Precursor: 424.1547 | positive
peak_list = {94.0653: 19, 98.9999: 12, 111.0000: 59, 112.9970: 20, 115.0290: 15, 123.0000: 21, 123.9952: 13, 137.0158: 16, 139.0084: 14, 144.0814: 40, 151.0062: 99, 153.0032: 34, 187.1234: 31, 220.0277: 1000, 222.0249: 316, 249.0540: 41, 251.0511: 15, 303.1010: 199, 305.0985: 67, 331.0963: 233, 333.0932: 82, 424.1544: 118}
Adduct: [M+H]+
Formula: C22H22ClN5O2
Precursor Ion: C22H23ClN5O2+
Smiles: Cc1nn(-c2cccc(Cl)c2)nc1C(=O)N1CCC(C(=O)Nc2ccccc2)CC1
Name: 1-[2-(3-chlorophenyl)-5-methyl-2H-1,2,3-triazole-4-carbonyl]-N-phenylpiperidine-4-carboxamide
Instrument: Bruker timsTOF Pro 2
Collision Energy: stepped 20/40/60 eV
Ccs: 203.6
